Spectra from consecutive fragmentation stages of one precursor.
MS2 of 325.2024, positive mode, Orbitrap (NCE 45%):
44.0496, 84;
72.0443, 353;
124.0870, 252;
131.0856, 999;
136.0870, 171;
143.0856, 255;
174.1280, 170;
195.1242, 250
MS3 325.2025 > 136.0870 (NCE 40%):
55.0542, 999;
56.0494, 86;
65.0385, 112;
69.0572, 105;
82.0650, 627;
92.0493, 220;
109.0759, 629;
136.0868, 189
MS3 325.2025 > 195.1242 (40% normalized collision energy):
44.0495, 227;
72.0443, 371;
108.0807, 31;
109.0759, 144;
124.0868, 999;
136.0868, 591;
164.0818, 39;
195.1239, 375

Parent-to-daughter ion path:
C19H25N4O+ -(C12H15NO)-> C7H10N3+
C19H25N4O+ -(C10H10)-> C9H15N4O+
Precursor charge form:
[M+H]+
Formula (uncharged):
C19H24N4O
Compound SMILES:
CN(C(=O)Cn1nnc2c1CCCC2)C1CCCc2ccccc21
